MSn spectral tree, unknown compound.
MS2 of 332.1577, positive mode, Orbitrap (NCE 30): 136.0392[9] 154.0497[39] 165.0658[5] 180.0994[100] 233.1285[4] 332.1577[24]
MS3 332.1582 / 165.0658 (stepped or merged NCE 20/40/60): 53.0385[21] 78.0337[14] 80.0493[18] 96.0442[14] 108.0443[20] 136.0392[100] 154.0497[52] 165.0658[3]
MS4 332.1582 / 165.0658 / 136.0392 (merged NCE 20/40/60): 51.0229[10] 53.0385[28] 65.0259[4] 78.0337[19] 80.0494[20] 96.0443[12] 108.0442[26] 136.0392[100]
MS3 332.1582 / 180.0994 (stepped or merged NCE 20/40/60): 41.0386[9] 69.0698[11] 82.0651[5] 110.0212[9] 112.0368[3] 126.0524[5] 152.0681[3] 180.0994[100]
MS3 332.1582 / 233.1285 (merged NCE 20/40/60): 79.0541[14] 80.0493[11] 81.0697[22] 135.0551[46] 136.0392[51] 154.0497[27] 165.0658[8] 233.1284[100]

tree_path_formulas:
C15H21F3N3O2+, minus C7H12F3N gives C8H9N2O2+, minus CH3N gives C7H6NO2+
C15H21F3N3O2+, minus C7H8N2O2 gives C8H13F3N+
C15H21F3N3O2+, minus C2H4F3N gives C13H17N2O2+
ADDUCT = [M+H]+
FORMULA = C15H20F3N3O2
SMILES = Cn1cccc(C(=O)NCC2CCN(CC(F)(F)F)CC2)c1=O
